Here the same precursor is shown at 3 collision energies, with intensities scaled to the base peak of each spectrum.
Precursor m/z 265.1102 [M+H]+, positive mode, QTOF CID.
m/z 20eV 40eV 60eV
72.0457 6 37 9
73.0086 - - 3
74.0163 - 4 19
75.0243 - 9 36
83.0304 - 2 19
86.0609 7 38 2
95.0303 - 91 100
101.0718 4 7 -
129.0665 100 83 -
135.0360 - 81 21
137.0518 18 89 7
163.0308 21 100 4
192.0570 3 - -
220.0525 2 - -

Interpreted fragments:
163.0308 C8H4FN2O+, 137.0518 C7H6FN2+, 135.0360 C7H4FN2+, 95.0303 C6H4F+, 86.0609 C4H8NO+, 72.0457 C3H6NO+
Which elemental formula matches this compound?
C12H13FN4O2
Identify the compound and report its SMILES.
CN(C)C(=O)CNc1nc(-c2ccc(F)cc2)no1
Which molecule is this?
2-{[3-(4-fluorophenyl)-1,2,4-oxadiazol-5-yl]amino}-N,N-dimethylacetamide
